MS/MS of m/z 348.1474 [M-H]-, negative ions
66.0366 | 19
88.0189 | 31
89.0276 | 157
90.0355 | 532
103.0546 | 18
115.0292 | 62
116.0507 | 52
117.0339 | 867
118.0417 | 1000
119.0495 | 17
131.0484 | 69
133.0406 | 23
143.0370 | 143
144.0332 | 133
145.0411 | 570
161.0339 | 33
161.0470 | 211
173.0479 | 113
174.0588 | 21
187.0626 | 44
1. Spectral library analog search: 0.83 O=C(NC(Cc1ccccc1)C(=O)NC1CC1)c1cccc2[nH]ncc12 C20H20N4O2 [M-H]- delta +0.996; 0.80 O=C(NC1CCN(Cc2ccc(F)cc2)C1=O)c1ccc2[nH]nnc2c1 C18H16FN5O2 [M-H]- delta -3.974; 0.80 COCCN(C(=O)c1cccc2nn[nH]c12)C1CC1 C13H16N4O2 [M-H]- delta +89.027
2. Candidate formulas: C19H19N5O2 (+2.3 ppm), C15H24FNO7 (+2.9 ppm), C13H23F4NO5 (+9.9 ppm); 54 CHNOPSFCl formulas within 10 ppm
3. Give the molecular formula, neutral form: C19H19N5O2
4. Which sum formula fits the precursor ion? C19H18N5O2-
5. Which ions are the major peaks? 173.0479 C8H5N4O-, 161.0470 C7H5N4O-, 143.0370 C7H3N4-, 118.0417 C6H4N3-, 90.0355 C6H4N-
6. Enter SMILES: O=C(NC1CC1)C(Cc1ccccc1)NC(=O)c1cccc2nn[nH]c12
7. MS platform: Bruker timsTOF Pro 2
8. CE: 60 eV
9. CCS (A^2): 182.8
